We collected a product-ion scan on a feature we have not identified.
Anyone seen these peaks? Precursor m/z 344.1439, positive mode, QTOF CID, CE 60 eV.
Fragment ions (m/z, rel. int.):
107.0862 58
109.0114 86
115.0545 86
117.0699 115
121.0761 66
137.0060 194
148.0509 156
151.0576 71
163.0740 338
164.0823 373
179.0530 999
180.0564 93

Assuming [M+H]+, what neutral mass results? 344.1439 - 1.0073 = 343.1366 Da.
Within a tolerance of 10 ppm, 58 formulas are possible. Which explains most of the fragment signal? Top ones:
C18H21N3O2S +3.4 ppm, 100%
C13H22ClN7S +5.9 ppm, 96%
C15H25N3O2S2 -6.4 ppm, 96%
C18H21N3O2S explains the most fragment signal, so it is taken as the formula (+3.4 ppm, 10 rings plus double bonds).
Candidate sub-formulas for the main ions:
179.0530 C10H11OS+, loss of C8H11N3O
164.0823 C8H10N3O+, loss of C10H12OS
151.0576 C9H11S+, loss of C9H11N3O2
148.0509 C7H6N3O+, loss of C11H16OS
137.0060 C7H5OS+, loss of C11H17N3O
121.0761 C7H9N2+, loss of C11H13NO2S
109.0114 C6H5S+, loss of C12H17N3O2
Observed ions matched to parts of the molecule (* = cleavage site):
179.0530 *C(=O)c1cc2c(s1)CCC(C)C2
164.0823 *N1CCc2nn(C)c(=O)cc2C1
151.0576 *c1cc2c(s1)CCC(C)C2
148.0509 *N1CCc2nn(*)c(=O)cc2C1
Final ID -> CC1CCc2sc(C(=O)N3CCc4nn(C)c(=O)cc4C3)cc2C1 | C18H21N3O2S
